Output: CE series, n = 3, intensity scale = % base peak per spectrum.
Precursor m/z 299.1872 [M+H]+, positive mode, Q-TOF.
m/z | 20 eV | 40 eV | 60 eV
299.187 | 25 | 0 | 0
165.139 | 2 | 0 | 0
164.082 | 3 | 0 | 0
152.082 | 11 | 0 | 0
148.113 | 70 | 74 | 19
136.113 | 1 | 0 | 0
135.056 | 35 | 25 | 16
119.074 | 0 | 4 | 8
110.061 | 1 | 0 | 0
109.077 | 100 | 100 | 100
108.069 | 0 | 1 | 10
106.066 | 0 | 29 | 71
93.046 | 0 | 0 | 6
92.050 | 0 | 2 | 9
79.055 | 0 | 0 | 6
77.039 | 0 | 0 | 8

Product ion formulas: 152.082 C7H10N3O+, 148.113 C10H14N+, 135.056 C7H7N2O+, 109.077 C6H9N2+, 106.066 C7H8N+
Neutral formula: C17H22N4O
Assigned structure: CCCNc1ccc(CNC(=O)Nc2ccncc2C)cc1
